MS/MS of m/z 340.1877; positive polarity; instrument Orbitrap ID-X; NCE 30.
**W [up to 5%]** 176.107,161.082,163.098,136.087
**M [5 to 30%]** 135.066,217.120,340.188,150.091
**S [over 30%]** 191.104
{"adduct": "[M+H]+", "formula": "C17H21N7O", "smiles": "CCn1nnc2c(N3CCN(c4ccccc4OC)CC3)ncnc21"}
